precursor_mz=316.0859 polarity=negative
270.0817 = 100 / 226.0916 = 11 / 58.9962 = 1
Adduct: [M+HCOO]-
Candidate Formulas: C10H19F2NOS2 (+0.3 ppm), C12H17NO4S (-0.5 ppm), C11H15FN3O2P (-3.3 ppm), C9H15F2NO6 (+3.5 ppm); 11 CHNOPSFCl formulas within 5 ppm
Formula: C12H17NO4S
Smiles: O=C(O)C1CC(NC(=O)C2CC3CCC2O3)CS1
Instrument: Orbitrap ID-X
Collision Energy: 20% (normalized)
